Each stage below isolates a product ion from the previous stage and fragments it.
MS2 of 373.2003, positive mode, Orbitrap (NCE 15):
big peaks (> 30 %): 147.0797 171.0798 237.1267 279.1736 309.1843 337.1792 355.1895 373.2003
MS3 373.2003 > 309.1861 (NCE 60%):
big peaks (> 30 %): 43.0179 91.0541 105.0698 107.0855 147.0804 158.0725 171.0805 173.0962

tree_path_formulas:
C22H29O5+ -(CH4O3)-> C21H25O2+
1. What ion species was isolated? [M+H]+
2. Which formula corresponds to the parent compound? C22H28O5
3. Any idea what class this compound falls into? Hydroxysteroids
4. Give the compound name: meprednisone
5. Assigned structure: CC1CC2C3CCC4=CC(=O)C=CC4(C)C3C(=O)CC2(C)C1(O)C(=O)CO
